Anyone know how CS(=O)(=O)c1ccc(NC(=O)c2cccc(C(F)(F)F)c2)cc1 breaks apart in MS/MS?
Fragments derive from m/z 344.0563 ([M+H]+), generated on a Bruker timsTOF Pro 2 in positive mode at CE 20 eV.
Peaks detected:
strong (>30%): 324.0505 [C15H12F2NO3S+] 344.0568 [C15H13F3NO3S+]
medium (5-30%): 173.0214 [C8H4F3O+] 245.0654 265.0720 [C14H10F3NO+] 302.0491 [C13H11F3NO2S+]
weak (<5%): 244.0575 248.0691 [C14H9F3N+]
Ion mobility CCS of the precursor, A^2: 184.1
